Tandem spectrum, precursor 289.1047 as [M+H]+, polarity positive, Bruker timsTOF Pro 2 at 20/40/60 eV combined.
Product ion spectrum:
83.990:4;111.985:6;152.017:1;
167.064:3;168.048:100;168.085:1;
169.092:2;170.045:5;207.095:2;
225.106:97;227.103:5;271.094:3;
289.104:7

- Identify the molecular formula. C12H20N2O2S2
- Inferred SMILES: CC(CNC(=O)c1csc(C(C)(C)C)n1)S(C)=O
